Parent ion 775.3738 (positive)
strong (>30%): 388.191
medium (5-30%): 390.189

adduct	[2M+H]+
formula	C20H26ClN5O
instrument	Bruker timsTOF Pro 2
collision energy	20 eV
ccs	289.6
